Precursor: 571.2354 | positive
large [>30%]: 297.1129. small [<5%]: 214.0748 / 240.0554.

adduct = [2M+Na]+
neutral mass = 274.1230
formula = C14H15FN4O
fragments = 214.0748 C10H10FN3Na+
smiles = Cc1cc(NC(=O)NC2CC2)nn1-c1cccc(F)c1
instrument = Bruker timsTOF Pro 2
collision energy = 60 eV
ccs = 225.2
